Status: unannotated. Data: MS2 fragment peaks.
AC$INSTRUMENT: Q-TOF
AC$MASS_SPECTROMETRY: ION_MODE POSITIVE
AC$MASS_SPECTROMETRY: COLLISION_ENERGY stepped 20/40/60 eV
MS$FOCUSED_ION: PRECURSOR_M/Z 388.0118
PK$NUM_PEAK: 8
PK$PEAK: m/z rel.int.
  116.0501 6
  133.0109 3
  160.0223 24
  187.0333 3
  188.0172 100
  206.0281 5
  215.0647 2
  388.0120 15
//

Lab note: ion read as [M+H]+, so M = 388.0118 - 1.0073 = 387.0045 Da.
The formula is C17H14BrN3OS (+1.1 ppm, RDBE 12).
Subformula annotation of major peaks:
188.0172 C10H6NOS+, loss of C7H9BrN2
187.0333 C10H7N2S+, loss of C7H8BrNO
160.0223 C9H6NS+, loss of C8H9BrN2O
Assign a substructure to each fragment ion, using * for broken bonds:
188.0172 *C(=O)c1csc(-c2ccccc2)n1
160.0223 *c1csc(-c2ccccc2)n1
Match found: C17H14BrN3OS / CCN(C(=O)c1csc(-c2ccccc2)n1)c1ccc(Br)cn1
